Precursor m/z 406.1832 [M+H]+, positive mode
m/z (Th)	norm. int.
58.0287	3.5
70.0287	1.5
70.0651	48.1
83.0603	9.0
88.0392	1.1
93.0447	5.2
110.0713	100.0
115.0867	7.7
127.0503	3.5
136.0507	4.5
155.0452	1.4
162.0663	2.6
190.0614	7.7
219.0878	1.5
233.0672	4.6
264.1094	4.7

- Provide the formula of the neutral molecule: C17H23N7O5
- Can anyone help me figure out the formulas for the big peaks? 190.0614 C9H8N3O2+, 115.0867 C5H11N2O+, 110.0713 C5H8N3+, 83.0603 C4H7N2+, 70.0651 C4H8N+
- Compound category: Amino acids, peptides, and analogues
- Any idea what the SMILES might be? CN1C(=O)CC(C(=O)NC(Cc2cnc[nH]2)C(=O)N2CCCC2C(N)=O)NC1=O
- Name: Taltirelin
- Instrument: Orbitrap ID-X
- Collision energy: NCE 60%
